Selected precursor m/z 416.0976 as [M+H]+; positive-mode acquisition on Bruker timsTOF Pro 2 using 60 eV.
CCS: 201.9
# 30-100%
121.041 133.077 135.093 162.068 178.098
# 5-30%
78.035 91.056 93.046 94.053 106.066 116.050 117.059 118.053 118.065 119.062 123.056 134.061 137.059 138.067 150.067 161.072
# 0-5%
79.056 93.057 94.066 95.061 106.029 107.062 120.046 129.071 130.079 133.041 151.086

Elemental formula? C20H22BrN3O2. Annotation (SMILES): O1CCC(NC(=O)c2ccc(NC3CC3)nc2)(c2cccc(Br)c2)CC1.
